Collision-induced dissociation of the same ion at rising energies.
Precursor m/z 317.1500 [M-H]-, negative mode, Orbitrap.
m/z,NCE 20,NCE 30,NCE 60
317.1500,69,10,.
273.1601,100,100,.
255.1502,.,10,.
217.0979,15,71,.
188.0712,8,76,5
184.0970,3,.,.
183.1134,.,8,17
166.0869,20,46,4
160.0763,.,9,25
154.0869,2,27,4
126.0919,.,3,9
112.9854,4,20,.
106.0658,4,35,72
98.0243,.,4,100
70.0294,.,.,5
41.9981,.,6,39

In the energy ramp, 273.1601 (C16H21N2O2-) starts as the base peak and 98.0243 (C4H4NO2-) ends as it.
fragments: 273.1601 C16H21N2O2-; 217.0979 C12H13N2O2-; 188.0712 C11H10NO2-; 183.1134 C9H15N2O2-; 166.0869 C9H12NO2-; 160.0763 C10H10NO-; 154.0869 C8H12NO2-; 106.0658 C7H8N-
formula: C17H22N2O4
smiles: c1cc(C)c(C(=O)O)cc1NC(=O)C1CC(=O)N(CC(C)C)C1
